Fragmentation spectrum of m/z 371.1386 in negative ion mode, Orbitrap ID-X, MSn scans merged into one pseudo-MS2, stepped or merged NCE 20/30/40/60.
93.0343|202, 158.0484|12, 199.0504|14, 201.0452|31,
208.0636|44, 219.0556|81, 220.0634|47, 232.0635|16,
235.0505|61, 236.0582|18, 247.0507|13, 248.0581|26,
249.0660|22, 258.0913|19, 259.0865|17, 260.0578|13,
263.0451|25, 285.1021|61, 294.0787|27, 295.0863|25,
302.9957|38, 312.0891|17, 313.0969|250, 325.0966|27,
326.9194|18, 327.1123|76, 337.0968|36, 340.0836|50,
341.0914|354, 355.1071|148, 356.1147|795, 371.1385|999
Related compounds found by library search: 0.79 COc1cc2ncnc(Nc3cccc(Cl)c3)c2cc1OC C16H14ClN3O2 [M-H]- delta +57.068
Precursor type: [M-H]-
Enter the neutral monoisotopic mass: 372.1474
Formula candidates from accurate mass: C12H22F2N4O7 (+0.6 ppm), C17H21N6O2P (-1.3 ppm), C23H20N2O3 (-4.1 ppm); 48 CHNOPSFCl formulas within 5 ppm
Neutral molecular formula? C23H20N2O3
Main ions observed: 356.1147 C22H16N2O3-, 355.1071 C22H15N2O3-, 341.0914 C21H13N2O3-, 313.0969 C20H13N2O2-, 93.0343 C6H5O-
Name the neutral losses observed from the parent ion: CH3 (a methyl radical) to 356.1147
Molecular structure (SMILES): COc1cc2nccc(Nc3cccc(Oc4ccccc4)c3)c2cc1OC
